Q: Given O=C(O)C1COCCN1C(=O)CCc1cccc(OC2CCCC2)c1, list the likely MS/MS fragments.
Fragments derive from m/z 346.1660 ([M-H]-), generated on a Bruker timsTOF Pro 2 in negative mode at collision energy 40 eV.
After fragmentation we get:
> 30 % at m/z 233.119 [C14H17O3-].
5–30 % at m/z 119.051 [C8H7O-], 120.058 [C8H8O-], 121.066 [C8H9O-], 130.051 [C5H8NO3-], 147.045 [C9H7O2-].
≤ 5 % at m/z 189.128 [C13H17O-].
CCS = 184.5
